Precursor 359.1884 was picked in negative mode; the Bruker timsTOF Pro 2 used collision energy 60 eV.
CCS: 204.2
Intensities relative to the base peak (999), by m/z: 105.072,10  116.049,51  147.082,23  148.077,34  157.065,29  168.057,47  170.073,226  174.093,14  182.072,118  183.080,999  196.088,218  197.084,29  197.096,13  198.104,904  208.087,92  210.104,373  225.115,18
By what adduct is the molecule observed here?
[M-H]-
Label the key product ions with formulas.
210.104 C13H12N3-; 208.087 C13H10N3-; 198.104 C12H12N3-; 196.088 C12H10N3-; 183.080 C13H11O-; 182.072 C11H8N3-; 170.073 C10H8N3-; 116.049 C8H6N-
Based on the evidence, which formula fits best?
C22H24N4O
Functional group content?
amide; benzene ring; piperidine
Elucidated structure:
Cc1cc(C)cc(C(=O)N2CCC(c3nc(-c4ccccc4)n[nH]3)CC2)c1
